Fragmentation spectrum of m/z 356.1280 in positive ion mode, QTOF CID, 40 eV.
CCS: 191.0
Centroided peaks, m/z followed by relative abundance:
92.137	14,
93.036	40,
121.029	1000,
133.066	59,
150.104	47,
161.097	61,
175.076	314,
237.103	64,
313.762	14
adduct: [M+Na]+
formula: C18H20FNO4
groups: amide, methoxy, benzene ring, aryl fluoride
smiles: COc1ccc(OC)c(C(C)NC(=O)c2ccc(OC)c(F)c2)c1
